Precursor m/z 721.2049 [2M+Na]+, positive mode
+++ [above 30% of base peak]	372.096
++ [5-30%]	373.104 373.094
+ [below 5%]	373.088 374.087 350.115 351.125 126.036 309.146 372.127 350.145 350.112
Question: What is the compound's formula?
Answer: C14H18F3N3O2S
Question: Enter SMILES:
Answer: Cn1cc(C2CS(=O)CCN2C(=O)CC2(C(F)(F)F)CC2)cn1
Question: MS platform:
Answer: Bruker timsTOF Pro 2
Question: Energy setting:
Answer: 40 eV
Question: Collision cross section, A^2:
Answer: 240.7
